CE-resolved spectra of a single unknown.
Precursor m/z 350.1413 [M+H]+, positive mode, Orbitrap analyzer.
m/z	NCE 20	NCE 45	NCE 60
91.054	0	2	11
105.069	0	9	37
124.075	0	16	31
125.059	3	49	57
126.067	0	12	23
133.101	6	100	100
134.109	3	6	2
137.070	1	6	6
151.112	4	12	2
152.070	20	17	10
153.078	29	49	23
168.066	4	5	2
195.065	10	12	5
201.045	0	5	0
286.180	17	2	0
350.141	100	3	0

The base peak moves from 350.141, C18H24NO4S+, at the lowest energy to 133.101, C10H13+, at the highest.
FORMULA: C18H23NO4S
SMILES: COc1cc(NS(=O)(=O)c2c(C)c(C)cc(C)c2C)cc(OC)c1
